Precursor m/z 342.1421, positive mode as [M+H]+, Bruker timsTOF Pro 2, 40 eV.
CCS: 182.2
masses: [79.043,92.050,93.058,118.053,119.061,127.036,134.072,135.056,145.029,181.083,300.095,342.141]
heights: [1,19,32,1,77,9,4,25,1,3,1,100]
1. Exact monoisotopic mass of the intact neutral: 341.1340
2. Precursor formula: C19H18F2N3O+
3. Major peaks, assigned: 181.083 C11H11F2+; 135.056 C7H7N2O+; 127.036 C7H5F2+
4. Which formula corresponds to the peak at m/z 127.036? C7H5F2+
5. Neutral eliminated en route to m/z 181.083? C8H7N3O
6. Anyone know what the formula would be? C19H17F2N3O
7. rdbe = 12
8. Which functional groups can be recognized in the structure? benzene ring, pyridine, aryl fluoride
9. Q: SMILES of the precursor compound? Fc1cc(F)cc(C2(c3nc(Cc4cccnc4)no3)CCCC2)c1
